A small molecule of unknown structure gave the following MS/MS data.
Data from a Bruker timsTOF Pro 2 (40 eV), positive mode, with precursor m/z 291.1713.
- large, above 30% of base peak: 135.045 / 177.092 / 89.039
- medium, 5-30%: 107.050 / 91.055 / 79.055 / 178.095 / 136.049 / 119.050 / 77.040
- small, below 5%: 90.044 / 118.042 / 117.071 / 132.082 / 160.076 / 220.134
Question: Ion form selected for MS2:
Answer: [M+H]+
Question: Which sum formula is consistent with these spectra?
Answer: C16H22N2O3
Question: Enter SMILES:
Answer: CC(C)OCc1ccc(C(=O)N2CCNC(=O)CC2)cc1
Question: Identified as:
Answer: 1-{4-[(propan-2-yloxy)methyl]benzoyl}-1,4-diazepan-5-one
